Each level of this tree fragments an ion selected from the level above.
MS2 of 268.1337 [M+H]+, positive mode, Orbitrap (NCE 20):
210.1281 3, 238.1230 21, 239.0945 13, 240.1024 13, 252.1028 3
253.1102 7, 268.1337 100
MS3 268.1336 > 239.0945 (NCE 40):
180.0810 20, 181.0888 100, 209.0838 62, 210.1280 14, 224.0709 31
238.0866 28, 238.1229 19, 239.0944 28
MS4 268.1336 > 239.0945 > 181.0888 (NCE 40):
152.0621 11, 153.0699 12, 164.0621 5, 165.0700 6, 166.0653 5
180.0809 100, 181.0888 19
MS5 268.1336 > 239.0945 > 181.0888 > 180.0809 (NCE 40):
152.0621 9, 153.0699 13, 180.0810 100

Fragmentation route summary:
C17H18NO2+ -(C2H5)-> C15H13NO2+ -(C2H2O2)-> C13H11N+ -(H)-> C13H10N+
Neutral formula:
C17H17NO2
Structure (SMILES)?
CCc1cccc2c1N(C)Cc1cc3c(cc1-2)OCO3
Exam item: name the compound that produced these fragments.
HLY78
